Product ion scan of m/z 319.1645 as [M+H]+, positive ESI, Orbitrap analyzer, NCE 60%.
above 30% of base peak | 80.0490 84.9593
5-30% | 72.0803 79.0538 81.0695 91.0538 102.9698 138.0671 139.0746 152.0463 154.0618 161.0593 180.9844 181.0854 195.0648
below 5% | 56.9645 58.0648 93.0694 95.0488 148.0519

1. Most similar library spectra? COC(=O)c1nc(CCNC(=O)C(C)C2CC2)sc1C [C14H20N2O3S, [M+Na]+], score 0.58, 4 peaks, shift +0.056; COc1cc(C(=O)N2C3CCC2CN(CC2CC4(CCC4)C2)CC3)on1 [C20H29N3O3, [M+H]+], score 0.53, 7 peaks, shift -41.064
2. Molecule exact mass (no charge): 318.1580
3. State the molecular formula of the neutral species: C17H22N2O4
4. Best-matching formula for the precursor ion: C17H23N2O4+
5. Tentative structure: COc1cc(C(=O)NN=CC2CC=CCC2)cc(OC)c1OC
